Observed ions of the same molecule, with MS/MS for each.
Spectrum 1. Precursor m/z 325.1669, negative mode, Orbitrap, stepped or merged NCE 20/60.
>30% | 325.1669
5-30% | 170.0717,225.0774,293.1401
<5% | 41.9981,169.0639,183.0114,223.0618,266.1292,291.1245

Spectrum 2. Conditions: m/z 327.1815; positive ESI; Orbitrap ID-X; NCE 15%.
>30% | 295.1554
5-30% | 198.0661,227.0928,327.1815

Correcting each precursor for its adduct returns 326.1742 from 325.1669 as [M-H]-; 326.1742 from 327.1815 as [M+H]+.
{"formula": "C18H22N4O2", "fragments": "from the [M+H]+ precursor, 295.1554 C17H19N4O+; 227.0928 C12H11N4O+; 198.0661 C11H8N3O+", "smiles": "COC1(C)CCN(C(=O)c2cccc(Nc3cnccn3)c2)CC1"}
